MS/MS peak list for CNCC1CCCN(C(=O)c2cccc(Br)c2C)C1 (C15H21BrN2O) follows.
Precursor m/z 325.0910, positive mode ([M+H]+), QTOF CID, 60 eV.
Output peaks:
- 30-100%: 89.039 [C7H5+], 90.047 [C7H6+], 168.965 [C7H6Br+]
- 5-30%: 196.960 [C8H6BrO+], 198.960
